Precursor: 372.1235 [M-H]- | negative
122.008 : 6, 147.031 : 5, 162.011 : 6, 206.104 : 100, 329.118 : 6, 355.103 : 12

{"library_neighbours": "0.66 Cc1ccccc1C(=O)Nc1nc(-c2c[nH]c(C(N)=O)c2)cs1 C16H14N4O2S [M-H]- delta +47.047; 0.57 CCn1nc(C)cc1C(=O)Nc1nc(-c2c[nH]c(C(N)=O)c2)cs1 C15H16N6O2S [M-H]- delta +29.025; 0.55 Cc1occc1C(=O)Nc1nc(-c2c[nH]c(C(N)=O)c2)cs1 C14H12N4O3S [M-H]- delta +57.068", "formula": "C16H19N7O2S", "fragments": "329.118 C15H17N6OS-", "smiles": "N(C(=O)c1ccn(CCN(C)C)n1)c1nc(-c2c[nH]c(C(N)=O)c2)cs1", "instrument": "Bruker timsTOF Pro 2", "collision_energy": "40 eV", "ccs": "204.8"}
